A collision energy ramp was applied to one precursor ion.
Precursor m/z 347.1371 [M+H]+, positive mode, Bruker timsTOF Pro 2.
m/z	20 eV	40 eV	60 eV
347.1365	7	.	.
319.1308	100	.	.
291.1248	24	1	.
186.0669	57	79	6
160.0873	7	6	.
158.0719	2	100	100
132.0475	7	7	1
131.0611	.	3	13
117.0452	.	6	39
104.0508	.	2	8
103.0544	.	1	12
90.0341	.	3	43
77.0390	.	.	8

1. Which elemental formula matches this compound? C17H14N8O
2. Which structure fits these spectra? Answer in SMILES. Cc1nc(-c2cccc(C(=O)Nc3cccc(-c4nnn[nH]4)c3)c2)n[nH]1
